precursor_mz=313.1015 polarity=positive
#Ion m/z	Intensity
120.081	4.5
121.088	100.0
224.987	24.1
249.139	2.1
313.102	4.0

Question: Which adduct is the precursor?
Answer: [M+H]+
Question: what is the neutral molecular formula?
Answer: C17H16N2O2S
Question: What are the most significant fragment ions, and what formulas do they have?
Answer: 121.088 C8H11N+; 120.081 C8H10N+
Question: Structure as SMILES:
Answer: Cc1ccc(NS(=O)(=O)c2cccc3cccnc23)c(C)c1
Question: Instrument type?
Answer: Orbitrap ID-X
Question: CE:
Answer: NCE 30
